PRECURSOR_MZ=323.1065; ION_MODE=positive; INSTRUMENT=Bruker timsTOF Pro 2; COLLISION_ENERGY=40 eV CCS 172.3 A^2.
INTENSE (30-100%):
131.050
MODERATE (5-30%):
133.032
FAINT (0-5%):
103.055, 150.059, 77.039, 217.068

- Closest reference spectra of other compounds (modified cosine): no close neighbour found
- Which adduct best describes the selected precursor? [M+H]+
- Possible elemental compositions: C15H18N2O4S (+1.5 ppm), C13H20FO6P (+3.3 ppm), C12H22N2O4S2 (-8.9 ppm); 68 CHNOPSFCl formulas within 10 ppm
- Neutral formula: C15H18N2O4S
- Key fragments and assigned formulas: 150.059 C5H12NO2S+; 133.032 C5H9O2S+; 131.050 C9H7O+; 103.055 C8H7+
- Mass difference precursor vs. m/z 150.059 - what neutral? C10H7NO2
- Translate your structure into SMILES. O=C(NCc1cc2ccccc2o1)NCC1CCS(=O)(=O)C1
